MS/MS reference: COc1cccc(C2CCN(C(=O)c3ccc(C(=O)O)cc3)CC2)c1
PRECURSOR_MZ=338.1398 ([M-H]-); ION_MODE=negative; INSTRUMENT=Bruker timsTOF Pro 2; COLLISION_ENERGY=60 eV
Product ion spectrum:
280.135	8
223.076	10
174.093	40
147.081	16
146.062	17
145.066	14
144.045	17
132.058	11
119.050	100
117.071	8
92.025	10
77.041	15
